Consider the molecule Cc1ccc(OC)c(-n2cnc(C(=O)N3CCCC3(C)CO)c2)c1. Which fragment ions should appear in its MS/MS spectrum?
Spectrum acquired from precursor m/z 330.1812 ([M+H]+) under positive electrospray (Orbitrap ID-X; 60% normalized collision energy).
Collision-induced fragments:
+++ (>30%): m/z 218.069 / 233.092
++ (5-30%): m/z 70.065 / 98.096 / 143.060 / 144.068 / 172.063 / 200.058
+ (<5%): m/z 117.057 / 215.082
